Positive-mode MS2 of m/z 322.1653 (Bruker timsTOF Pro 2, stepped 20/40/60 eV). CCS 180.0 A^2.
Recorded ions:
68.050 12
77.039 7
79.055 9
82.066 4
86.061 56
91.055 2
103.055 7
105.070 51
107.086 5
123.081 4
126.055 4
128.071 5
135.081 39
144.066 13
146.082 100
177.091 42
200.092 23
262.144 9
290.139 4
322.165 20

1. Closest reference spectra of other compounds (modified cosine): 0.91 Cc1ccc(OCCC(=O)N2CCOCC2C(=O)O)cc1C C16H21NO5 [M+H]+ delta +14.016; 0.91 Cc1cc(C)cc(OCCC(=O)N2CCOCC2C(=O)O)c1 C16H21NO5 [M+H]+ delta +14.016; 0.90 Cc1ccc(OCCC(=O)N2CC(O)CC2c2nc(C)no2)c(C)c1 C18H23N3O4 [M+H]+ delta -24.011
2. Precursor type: [M+H]+
3. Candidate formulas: C17H23NO5 (+1.2 ppm), C15H20FN5O2 (-6.5 ppm), C7H22ClF2N9O (-7.4 ppm), C15H22F3NO3 (+8.9 ppm); 27 CHNOPSFCl formulas within 10 ppm
4. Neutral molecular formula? C17H23NO5
5. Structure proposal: COC(=O)C1CC(O)CN1C(=O)CCOc1cccc(C)c1C
